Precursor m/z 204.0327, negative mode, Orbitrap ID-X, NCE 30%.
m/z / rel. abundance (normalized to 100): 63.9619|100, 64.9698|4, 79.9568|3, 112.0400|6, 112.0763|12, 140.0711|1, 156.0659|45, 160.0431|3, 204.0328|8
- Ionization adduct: [M-H]-
- Give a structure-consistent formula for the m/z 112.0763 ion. C6H10NO-
- Neutral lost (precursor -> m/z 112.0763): CO3S
- What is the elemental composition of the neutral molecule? C7H11NO4S
- How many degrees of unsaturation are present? 3
- Structure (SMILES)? O=C(O)C12CCCN1S(=O)(=O)CC2
